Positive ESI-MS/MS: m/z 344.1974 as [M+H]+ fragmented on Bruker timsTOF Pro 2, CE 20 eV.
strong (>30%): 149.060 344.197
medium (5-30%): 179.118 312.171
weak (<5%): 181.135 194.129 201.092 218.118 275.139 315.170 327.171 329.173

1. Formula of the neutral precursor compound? C19H25N3O3
2. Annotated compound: 4-{1-[(2,3-dihydro-1,4-benzodioxin-5-yl)methyl]pyrrolidin-2-yl}-5-methoxy-1,3-dimethyl-1H-pyrazole
3. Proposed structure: COc1c(C2CCCN2Cc2cccc3c2OCCO3)c(C)nn1C
